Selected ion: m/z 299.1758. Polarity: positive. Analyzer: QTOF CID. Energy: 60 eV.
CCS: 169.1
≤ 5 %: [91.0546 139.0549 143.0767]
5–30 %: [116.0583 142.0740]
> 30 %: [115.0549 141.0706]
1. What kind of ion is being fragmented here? [M+H]+
2. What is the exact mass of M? 298.1681
3. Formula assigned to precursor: C18H23N2O2+
4. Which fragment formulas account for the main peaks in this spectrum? 141.0706 C11H9+
5. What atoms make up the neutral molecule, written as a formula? C18H22N2O2
6. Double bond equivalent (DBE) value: 9
7. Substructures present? amide; methoxy; tertiary amine; benzene ring; pyrrolidine
8. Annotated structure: COCC1(C(N)=O)CCCN1Cc1cccc2ccccc12
